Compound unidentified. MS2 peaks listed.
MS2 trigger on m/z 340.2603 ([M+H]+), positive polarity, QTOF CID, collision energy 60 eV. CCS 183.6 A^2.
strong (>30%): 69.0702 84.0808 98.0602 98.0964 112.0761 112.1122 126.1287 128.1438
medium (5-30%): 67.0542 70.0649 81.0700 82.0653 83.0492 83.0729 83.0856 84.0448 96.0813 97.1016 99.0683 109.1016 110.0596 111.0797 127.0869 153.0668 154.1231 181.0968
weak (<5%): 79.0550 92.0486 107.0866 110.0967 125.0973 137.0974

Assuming [M+H]+, what neutral mass results? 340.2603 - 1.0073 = 339.2530 Da.
My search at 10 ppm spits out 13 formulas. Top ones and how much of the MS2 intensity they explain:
C11H33N9OS +0.4 ppm, 62%
C18H33N3O3 +2.5 ppm, 100%
C16H30FN7 -4.9 ppm, 90%
C12H34N7O2P +5.5 ppm, 62%
C23H33NO -9.4 ppm, 92%
Second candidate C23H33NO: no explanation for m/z 181.0968. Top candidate C18H33N3O3: C9H13N2O2+.
Taking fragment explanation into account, C18H33N3O3 ranks highest (+2.5 ppm; RDBE 4).
How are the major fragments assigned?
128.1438 C8H18N+, loss of C10H16N2O3
126.1287 C8H16N+, loss of C10H18N2O3
112.1122 C7H14N+, loss of C11H20N2O3
112.0761 C6H10NO+, loss of C12H24N2O2
98.0964 C6H12N+, loss of C12H22N2O3
84.0808 C5H10N+, loss of C13H24N2O3; tetrahydropyridinium (piperidine type)
69.0702 C5H9+, loss of C13H25N3O3
Observed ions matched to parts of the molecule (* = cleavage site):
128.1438 *N1CCC(C)CC(C)C1
126.1287 *N1CCC(C)CC(C)C1
112.0761 *C(=O)N1CCC(*)CC1
84.0808 *C1CCN(*)CC1
Identity: N-[1-(3-methoxypropanoyl)piperidin-4-yl]-3,5-dimethylazepane-1-carboxamide, C18H33N3O3, structure COCCC(=O)N1CCC(NC(=O)N2CCC(C)CC(C)C2)CC1.
